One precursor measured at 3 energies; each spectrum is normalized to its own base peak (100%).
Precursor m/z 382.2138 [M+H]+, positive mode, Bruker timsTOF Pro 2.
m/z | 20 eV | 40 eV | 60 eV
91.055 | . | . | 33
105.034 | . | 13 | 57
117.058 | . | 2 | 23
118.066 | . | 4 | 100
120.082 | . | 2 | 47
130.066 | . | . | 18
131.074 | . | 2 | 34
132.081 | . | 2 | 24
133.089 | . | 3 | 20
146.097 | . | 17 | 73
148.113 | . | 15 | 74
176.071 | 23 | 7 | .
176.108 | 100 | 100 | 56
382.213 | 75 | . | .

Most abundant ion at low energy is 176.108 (C11H14NO+); at high energy it is 118.066 (C8H8N+).
1. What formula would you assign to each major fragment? 176.108 C11H14NO+, 176.071 C10H10NO2+, 148.113 C10H14N+, 146.097 C10H12N+, 133.089 C9H11N+, 132.081 C9H10N+, 131.074 C9H9N+, 130.066 C9H8N+
2. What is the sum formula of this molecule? C22H27N3O3
3. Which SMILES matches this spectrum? CN(Cc1ccccc1N1CCOCC1)C(=O)CCNC(=O)c1ccccc1
